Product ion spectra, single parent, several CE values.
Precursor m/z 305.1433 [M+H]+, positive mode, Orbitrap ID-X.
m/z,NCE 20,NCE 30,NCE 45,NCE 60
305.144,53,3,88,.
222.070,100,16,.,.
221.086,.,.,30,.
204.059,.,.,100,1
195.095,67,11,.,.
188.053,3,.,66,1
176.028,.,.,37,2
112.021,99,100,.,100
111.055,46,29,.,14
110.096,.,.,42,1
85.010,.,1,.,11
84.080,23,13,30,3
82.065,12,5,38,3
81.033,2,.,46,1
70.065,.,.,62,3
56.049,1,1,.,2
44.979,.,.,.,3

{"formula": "C15H20N4OS", "smiles": "Cc1cnc(OC2CCN(Cc3scnc3C)CC2)nc1"}
